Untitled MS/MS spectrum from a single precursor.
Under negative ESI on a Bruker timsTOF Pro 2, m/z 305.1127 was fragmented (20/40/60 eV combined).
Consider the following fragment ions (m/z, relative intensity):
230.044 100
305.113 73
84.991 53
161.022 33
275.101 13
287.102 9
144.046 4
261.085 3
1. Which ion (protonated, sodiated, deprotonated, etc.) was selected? [M-H]-
2. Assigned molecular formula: C13H17F3N2O3
3. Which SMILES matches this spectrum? CC(NC(=O)N(C)CCO)c1ccc(OC(F)(F)F)cc1
